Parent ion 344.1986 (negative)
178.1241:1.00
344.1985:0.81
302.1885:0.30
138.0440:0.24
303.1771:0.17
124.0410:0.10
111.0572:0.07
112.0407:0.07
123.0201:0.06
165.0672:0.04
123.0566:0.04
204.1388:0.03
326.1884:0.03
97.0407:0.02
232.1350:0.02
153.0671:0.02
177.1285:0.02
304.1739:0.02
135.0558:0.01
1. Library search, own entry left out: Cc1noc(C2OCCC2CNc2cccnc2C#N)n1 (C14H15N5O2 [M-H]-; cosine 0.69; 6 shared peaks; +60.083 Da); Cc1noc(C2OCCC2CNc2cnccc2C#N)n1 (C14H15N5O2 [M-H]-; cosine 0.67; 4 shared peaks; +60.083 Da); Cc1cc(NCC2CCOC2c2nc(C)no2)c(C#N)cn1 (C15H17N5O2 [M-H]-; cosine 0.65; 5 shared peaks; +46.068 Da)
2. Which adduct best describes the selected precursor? [M-H]-
3. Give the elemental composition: C19H27N3O3
4. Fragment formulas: 302.1885 C17H24N3O2-; 178.1241 C11H16NO-; 138.0440 C6H6N2O2-
5. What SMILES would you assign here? Cc1noc(C)c1NC(=O)CCNC(=O)C12CC3CC(CC(C3)C1)C2
6. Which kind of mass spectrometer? Bruker timsTOF Pro 2
7. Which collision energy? stepped 20/40/60 eV
8. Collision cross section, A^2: 188.6
